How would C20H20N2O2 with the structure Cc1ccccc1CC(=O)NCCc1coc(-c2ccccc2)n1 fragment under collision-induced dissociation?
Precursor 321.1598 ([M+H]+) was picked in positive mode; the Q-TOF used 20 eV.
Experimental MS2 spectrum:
{(172.077, 100%) [C11H10NO+] (321.160, 78%) [C20H21N2O2+] (189.103, 20%) [C11H13N2O+] (160.077, 10%) [C10H10NO+] (303.150, 3%) [C20H19N2O+] (105.071, 3%) [C8H9+] (150.092, 2%) [C9H12NO+]}
Ion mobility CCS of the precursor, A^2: 178.8
